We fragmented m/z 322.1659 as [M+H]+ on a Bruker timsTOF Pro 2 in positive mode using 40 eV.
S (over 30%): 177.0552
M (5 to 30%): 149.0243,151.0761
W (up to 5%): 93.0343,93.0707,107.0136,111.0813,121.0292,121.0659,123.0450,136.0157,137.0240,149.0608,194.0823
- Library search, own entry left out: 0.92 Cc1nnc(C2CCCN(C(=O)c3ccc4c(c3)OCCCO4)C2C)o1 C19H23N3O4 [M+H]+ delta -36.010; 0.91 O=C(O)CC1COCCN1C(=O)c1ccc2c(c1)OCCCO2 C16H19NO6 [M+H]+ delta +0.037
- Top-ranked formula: C17H23NO5
- Formula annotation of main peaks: 177.0552 C10H9O3+, 151.0761 C9H11O2+, 149.0608 C9H9O2+, 149.0243 C8H5O3+, 137.0240 C7H5O3+
- Which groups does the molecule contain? carboxylic acid, amide, benzene ring
- Assigned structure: CC(C)C(C)(CC(=O)O)NC(=O)c1ccc2c(c1)OCCCO2
